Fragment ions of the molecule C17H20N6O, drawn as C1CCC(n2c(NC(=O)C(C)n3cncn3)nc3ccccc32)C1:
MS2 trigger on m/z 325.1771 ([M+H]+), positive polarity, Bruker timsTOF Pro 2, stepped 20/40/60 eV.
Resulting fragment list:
92.050:3,118.053:2,119.061:13,133.076:3,134.072:7,160.088:100,188.082:4,228.150:11,257.115:21,325.178:47
Collision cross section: 176.9
